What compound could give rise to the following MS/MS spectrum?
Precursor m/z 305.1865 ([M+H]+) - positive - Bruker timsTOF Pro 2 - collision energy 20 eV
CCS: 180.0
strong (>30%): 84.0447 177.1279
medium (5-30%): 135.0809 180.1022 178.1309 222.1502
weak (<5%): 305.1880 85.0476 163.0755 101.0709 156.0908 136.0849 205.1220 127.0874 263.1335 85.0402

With [M+H]+ as the ion type, we get M = 305.1865 - 1.0073 = 304.1792.
Tolerance 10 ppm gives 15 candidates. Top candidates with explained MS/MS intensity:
C10H24N8OS -0.5 ppm, 93%
C17H24N2O3 +1.7 ppm, 97%
C11H25N6O2P +5.1 ppm, 95%
C10H21FN8O2 +6.8 ppm, 95%
C15H23F3N2O +9.8 ppm, 79%
Top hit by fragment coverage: C17H24N2O3 [+1.7 ppm, RDBE 7]
Explaining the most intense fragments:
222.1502 C13H20NO2+, loss of C4H5NO
180.1022 C10H14NO2+, loss of C7H11NO
177.1279 C12H17O+, loss of C5H8N2O2
135.0809 C9H11O+, loss of C8H14N2O2
84.0447 C4H6NO+, loss of C13H19NO2
Correct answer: Cc1ccc(C(C)C)c(OC(C)C(=O)NC2CNC(=O)C2)c1 with formula C17H24N2O3
